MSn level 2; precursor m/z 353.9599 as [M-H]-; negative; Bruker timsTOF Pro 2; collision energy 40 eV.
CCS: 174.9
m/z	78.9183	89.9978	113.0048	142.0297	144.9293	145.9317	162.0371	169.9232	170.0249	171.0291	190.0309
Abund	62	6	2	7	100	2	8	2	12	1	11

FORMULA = C11H9BrF3NO4
FRAGMENTS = 162.0371 C6H6F2NO2-; 144.9293 C4H2BrO-; 78.9183 Br-
DIAGNOSTIC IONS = 78.9183 = bromide
SMILES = OC(=O)C1CN(C(=O)c2occc2Br)CC1C(F)(F)F
